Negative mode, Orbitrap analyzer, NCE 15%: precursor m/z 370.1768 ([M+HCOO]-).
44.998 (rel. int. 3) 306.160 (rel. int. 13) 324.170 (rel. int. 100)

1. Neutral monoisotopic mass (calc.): 325.1790
2. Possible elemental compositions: C11H27N5O4S (+0.7 ppm), C14H24ClN7 (+1.3 ppm), C19H23N3O2 (-1.3 ppm); 14 CHNOPSFCl formulas within 5 ppm
3. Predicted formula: C19H23N3O2
4. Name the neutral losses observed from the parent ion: CH2O2 (formic acid from the adduct) to 324.170
5. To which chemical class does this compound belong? Benzene and substituted derivatives / Anilides
6. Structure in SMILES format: Nc1ccccc1NC(=O)CCCCCC(=O)Nc1ccccc1
